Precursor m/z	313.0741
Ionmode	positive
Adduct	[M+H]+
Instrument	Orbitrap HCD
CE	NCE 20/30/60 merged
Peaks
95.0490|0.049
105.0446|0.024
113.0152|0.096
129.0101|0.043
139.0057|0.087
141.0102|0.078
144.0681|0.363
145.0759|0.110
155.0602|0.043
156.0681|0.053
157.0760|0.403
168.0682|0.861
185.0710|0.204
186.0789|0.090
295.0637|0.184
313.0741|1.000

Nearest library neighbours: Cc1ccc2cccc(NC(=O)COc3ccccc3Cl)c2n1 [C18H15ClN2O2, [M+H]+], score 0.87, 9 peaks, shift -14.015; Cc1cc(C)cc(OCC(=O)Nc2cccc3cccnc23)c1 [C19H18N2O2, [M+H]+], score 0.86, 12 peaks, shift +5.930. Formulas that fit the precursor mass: C10H18ClF4O2P (-0.3 ppm), C11H18Cl2F4O (-0.8 ppm), C17H13ClN2O2 (+0.9 ppm), C13H14FN2O4P (-2.2 ppm), C13H6F2N8 (-4.9 ppm); 35 CHNOPSFCl formulas within 5 ppm. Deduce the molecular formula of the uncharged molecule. C17H13ClN2O2. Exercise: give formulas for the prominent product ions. 295.0637 C17H12ClN2O+; 186.0789 C11H10N2O+; 185.0710 C11H9N2O+; 168.0682 C11H8N2+; 157.0760 C10H9N2+; 145.0759 C9H9N2+; 144.0681 C9H8N2+; 113.0152 C6H6Cl+. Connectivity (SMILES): C(Oc1ccc(Cl)cc1)C(=O)Nc1cccc2cccnc12.
